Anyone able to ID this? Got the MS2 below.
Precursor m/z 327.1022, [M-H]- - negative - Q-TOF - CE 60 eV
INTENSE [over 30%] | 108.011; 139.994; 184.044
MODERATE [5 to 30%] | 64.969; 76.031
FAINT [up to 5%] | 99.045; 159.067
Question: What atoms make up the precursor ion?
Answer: C14H19N2O5S-
Question: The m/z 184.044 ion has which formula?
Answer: C8H10NO2S-
Question: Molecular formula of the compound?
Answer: C14H20N2O5S
Question: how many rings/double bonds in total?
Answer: 6
Question: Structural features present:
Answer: carboxylic acid, amide, sulfonamide, benzene ring
Question: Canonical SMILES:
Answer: CN(C)S(=O)(=O)c1ccc(C(=O)NC(C)(C)CC(=O)O)cc1
